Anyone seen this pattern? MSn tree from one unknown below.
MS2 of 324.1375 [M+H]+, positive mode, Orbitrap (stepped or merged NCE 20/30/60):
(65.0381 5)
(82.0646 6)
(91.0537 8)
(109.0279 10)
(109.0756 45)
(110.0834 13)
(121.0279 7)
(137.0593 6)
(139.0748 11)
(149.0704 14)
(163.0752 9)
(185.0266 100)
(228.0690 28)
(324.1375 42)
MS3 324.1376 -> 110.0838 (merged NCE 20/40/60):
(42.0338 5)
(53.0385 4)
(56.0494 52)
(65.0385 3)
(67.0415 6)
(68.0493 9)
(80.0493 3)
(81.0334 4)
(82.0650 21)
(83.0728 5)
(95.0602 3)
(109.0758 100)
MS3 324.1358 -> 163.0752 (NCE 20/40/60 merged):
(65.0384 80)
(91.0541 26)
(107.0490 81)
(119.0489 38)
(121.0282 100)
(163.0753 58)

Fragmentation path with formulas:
C15H22N3O3S+ -(C9H12NO3S)-> C6H10N2+
formula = C15H21N3O3S
smiles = CCOc1ccc(S(=O)(=O)N(C)Cc2cnn(C)c2C)cc1
